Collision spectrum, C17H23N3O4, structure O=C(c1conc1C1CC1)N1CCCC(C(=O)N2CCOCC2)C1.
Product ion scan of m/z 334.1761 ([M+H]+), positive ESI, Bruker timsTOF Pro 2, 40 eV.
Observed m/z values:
68.0131(257)(C3H2NO+) 80.0495(107)(C5H6N+) 84.0808(399)(C5H10N+) 88.0757(220)(C4H10NO+) 94.0652(74)(C6H8N+) 96.0083(35)(C4H2NO2+) 100.0760(63)(C5H10NO+) 108.0445(757)(C6H6NO+) 110.0598(55)(C6H8NO+) 112.0762(548)(C6H10NO+) 114.0553(112)(C5H8NO2+) 136.0399(1000)(C7H6NO2+) 170.1176(62)(C9H16NO2+) 199.1449(421)(C10H19N2O2+) 219.1127(96)(C12H15N2O2+) 247.1080(49)(C13H15N2O3+)
